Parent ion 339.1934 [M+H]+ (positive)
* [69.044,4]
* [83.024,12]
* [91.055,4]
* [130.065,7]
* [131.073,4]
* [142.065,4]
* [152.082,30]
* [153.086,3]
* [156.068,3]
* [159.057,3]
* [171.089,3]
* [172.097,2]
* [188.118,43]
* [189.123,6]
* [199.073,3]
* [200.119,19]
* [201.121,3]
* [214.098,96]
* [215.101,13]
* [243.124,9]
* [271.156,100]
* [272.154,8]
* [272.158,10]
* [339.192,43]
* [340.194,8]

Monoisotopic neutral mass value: 338.1855
Candidate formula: C18H22N6O
Which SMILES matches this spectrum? Cc1ccccc1-c1cc(NC(=O)NCCCn2ccnc2)n(C)n1
Compound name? 1-[3-(1H-imidazol-1-yl)propyl]-3-[1-methyl-3-(2-methylphenyl)-1H-pyrazol-5-yl]urea
MS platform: Bruker timsTOF Pro 2
CE: 20/40/60 eV combined
Collision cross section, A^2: 195.3
